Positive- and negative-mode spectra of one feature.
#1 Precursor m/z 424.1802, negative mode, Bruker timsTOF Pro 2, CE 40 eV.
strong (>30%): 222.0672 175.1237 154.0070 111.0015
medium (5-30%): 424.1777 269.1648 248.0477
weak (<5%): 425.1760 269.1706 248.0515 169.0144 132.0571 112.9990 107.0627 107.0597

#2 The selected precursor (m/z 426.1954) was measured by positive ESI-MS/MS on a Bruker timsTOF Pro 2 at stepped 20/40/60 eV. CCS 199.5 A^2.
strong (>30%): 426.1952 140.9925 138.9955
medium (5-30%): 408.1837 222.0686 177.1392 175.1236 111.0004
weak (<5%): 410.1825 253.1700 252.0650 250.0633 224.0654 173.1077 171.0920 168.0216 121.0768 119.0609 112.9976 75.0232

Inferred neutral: 425.1875 from 424.1802 as [M-H]-; 425.1881 from 426.1954 as [M+H]+
FORMULA	C24H28ClN3O2
FRAGMENTS	from the [M-H]- precursor, 269.1648 C17H21N2O-; 248.0477 C13H11ClNO2-; 175.1237 C11H15N2-; 154.0070 C7H5ClNO-; 111.0015 C6H4Cl-
SMILES	O=C(Nc1ccccc1N1CCCCC1)C1CCN(C(=O)c2ccc(Cl)cc2)CC1
